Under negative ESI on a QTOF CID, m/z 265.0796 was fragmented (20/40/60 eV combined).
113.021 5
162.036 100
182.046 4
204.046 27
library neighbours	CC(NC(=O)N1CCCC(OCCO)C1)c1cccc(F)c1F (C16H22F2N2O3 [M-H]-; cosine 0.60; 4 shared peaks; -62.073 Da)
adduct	[M-H]-
formula	C13H12F2N2O2
fragments	162.036 C9H5FNO-, 113.021 C6H3F2-
groups	amide; benzene ring; aryl fluoride
smiles	Cc1cc(C(=O)NC(C)c2ccc(F)cc2F)on1
name	N-[1-(2,4-difluorophenyl)ethyl]-3-methyl-1,2-oxazole-5-carboxamide
